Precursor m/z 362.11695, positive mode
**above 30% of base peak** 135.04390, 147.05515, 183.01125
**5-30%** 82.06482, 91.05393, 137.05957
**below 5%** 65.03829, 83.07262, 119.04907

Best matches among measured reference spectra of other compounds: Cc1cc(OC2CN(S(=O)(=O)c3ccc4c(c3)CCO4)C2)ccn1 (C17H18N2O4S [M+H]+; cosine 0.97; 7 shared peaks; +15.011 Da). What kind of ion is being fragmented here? [M+H]+. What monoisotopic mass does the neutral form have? 361.1096. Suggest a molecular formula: C17H19N3O4S. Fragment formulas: 183.01125 C8H7O3S+, 147.05515 C8H7N2O+, 119.04907 C8H7O+, 91.05393 C7H7+, 82.06482 C5H8N+. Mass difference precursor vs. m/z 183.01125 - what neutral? C9H13N3O. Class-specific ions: 91.05393 = benzyl/tropylium. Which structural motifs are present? sulfonamide, benzene ring, piperidine. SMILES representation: O=S(=O)(c1ccc2c(c1)CCO2)N1CCCC(Oc2cccnn2)C1. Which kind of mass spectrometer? Orbitrap ID-X. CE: NCE 60%.
